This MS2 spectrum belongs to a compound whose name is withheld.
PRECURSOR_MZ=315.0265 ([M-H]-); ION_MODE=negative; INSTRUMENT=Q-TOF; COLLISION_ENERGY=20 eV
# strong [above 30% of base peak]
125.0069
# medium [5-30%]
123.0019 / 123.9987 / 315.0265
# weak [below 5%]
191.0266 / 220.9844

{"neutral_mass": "316.0340", "formula": "C15H12N2O2S2", "rdbe": "11", "smiles": "N#Cc1ccsc1N1CCC(Sc2ccccc2O)C1=O"}
